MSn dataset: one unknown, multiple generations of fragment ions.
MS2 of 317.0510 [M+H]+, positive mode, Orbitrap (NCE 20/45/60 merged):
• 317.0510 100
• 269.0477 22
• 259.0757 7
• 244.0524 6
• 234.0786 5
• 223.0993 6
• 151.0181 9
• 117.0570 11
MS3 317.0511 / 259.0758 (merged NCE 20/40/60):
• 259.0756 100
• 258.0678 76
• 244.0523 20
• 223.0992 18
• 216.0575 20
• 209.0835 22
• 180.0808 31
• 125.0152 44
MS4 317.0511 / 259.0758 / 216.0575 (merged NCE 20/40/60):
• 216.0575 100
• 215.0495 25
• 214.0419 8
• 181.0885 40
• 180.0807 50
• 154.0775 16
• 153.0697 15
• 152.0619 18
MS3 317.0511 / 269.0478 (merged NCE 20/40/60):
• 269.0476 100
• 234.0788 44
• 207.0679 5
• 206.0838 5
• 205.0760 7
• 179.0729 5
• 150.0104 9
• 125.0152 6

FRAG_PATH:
C16H14ClN2OS+, minus CH4S gives C15H10ClN2O+
{"formula": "C16H13ClN2OS", "smiles": "c1(-n2c(-c3ccc(Cl)cc3)c[nH]c2=S)ccccc1OC"}
